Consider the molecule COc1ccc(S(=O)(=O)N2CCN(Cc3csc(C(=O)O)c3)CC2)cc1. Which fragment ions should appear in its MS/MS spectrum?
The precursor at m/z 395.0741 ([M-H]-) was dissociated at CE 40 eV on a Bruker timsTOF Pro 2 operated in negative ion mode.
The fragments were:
```
picco 93.033 int. 6 [C6H5O-]
picco 107.050 int. 19 [C7H7O-]
picco 108.021 int. 16
picco 123.014 int. 4
picco 136.022 int. 4 [C7H6NS-]
picco 138.038 int. 41 [C7H8NS-]
picco 141.002 int. 86 [C6H5O2S-]
picco 155.988 int. 15 [C6H4O3S-]
picco 156.012 int. 14 [C6H6NO2S-]
picco 168.996 int. 5 [C7H5O3S-]
picco 171.012 int. 100 [C7H7O3S-]
picco 184.007 int. 18 [C7H6NO3S-]
picco 186.023 int. 12 [C7H8NO3S-]
picco 245.042 int. 22 [C9H13N2O2S2-]
picco 321.074 int. 28 [C15H17N2O2S2-]
picco 351.084 int. 22 [C16H19N2O3S2-]
```
